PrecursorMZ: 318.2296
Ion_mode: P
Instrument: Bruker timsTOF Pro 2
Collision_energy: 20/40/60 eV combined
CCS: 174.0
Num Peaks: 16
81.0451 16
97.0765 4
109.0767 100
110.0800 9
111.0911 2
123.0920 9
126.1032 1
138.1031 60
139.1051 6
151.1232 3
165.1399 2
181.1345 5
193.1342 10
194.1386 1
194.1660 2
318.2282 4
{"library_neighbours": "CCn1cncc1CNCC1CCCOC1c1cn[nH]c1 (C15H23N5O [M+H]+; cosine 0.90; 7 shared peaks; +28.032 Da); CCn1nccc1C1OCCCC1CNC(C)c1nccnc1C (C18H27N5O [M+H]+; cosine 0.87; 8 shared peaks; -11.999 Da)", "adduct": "[M+H]+", "formula": "C17H27N5O", "precursor_ion": "C17H28N5O+", "fragments": "138.1031 C7H12N3+; 109.0767 C6H9N2+; 81.0451 C4H5N2+", "smiles": "CCn1ccnc1CNCC1CCOC1c1c(C)nn(C)c1C", "name": "[(1-ethyl-1H-imidazol-2-yl)methyl]({[2-(1,3,5-trimethyl-1H-pyrazol-4-yl)oxolan-3-yl]methyl})amine"}
